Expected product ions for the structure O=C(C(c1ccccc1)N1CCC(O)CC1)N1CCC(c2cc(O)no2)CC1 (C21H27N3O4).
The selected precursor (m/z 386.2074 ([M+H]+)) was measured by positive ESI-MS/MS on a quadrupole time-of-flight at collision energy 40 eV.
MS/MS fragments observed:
TALL (above 30% of base peak)	190.1235
MEDIUM (5-30%)	91.0554 257.1301
SHORT (below 5%)	120.0817 229.1351 285.1247
